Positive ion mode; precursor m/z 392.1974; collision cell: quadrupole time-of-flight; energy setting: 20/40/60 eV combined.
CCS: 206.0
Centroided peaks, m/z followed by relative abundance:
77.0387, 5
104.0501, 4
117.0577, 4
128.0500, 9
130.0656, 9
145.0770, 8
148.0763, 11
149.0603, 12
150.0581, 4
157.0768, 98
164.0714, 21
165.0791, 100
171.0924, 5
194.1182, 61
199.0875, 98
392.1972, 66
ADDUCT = [M+H]+
NEUTRAL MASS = 391.1896
PRECURSOR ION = C23H26N3O3+
FRAGMENTS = 199.0875 C12H11N2O+, 165.0791 C9H11NO2+, 157.0768 C10H9N2+
DIAGNOSTIC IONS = 77.0387 = phenyl
FORMULA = C23H25N3O3
RDBE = 13
GROUPS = amide, benzene ring, pyrazole
SMILES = CCOc1cc2c(cc1NC(=O)CCc1cnn(-c3ccccc3)c1)OC(C)C2
